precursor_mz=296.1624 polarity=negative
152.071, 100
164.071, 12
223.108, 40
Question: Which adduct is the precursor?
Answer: [M-H]-
Question: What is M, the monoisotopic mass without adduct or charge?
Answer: 297.1689
Question: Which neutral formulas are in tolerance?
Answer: C15H19N7 (-1.7 ppm), C14H23N3O4 (+2.8 ppm), C14H24ClN5 (-7.9 ppm); 19 CHNOPSFCl formulas within 10 ppm
Question: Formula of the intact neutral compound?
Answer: C14H23N3O4
Question: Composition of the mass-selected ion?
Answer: C14H22N3O4-
Question: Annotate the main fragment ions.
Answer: 223.108 C11H15N2O3-; 164.071 C9H10NO2-; 152.071 C8H10NO2-
Question: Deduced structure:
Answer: C1(O)(CC(=O)NC)CCCN(C(=O)C2CN(C(C)=O)C2)C1
Question: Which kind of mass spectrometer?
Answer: Bruker timsTOF Pro 2
Question: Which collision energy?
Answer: 20 eV
Question: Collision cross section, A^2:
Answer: 170.2
